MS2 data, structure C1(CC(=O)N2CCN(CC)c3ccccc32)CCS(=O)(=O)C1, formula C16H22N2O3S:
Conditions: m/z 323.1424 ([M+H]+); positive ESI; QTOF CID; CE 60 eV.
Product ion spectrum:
67.0540 4
69.0697 2
77.0382 2
92.0496 3
106.0653 5
118.0653 3
119.0608 10
131.0603 4
132.0685 9
133.0320 12
133.0764 37
134.0839 36
146.0843 15
147.0921 100
161.1071 4
162.1150 10
171.0916 3
Collision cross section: 167.9
